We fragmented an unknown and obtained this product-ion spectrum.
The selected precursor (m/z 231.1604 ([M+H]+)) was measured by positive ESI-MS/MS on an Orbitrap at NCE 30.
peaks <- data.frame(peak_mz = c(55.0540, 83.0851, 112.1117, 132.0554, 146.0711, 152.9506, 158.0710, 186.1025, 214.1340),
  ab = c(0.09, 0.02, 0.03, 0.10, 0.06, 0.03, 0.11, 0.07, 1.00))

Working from [M+H]+: M = 231.1604 - 1.0073 = 230.1531 Da.
Only C13H18N4 satisfies the 5 ppm criterion, deviating by -0.1 ppm (RDBE 7).
Going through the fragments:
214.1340 C13H16N3+, loss of ammonia (H3N)
186.1025 C11H12N3+, loss of C2H7N
158.0710 C9H8N3+, loss of C4H11N
146.0711 C8H8N3+, loss of C5H11N
132.0554 C7H6N3+, loss of C6H13N
55.0540 C4H7+, loss of C9H12N4
The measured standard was 5-[4-(2-aminoethyl)piperidin-1-yl]pyridine-2-carbonitrile (C13H18N4), SMILES N#Cc1ccc(N2CCC(CCN)CC2)cn1.
